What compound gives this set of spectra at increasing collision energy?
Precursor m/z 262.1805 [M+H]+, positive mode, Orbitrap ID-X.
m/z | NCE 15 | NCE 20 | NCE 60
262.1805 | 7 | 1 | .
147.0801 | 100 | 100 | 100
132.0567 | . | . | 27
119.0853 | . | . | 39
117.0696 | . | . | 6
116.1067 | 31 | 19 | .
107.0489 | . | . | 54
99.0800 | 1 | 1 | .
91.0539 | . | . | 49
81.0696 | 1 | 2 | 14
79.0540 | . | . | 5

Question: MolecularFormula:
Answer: C16H23NO2
Question: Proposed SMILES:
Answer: C1CC(NC2CCCc3ccc(O)cc32)CCC1O
